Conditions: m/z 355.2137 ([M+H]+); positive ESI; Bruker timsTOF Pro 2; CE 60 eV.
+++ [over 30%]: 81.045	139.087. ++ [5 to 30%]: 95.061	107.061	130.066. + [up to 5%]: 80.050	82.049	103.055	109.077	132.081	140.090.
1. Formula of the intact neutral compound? C20H26N4O2
2. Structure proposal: COCCn1cc(CN2Cc3ccccc3CC2C(=O)NC2CC2)cn1
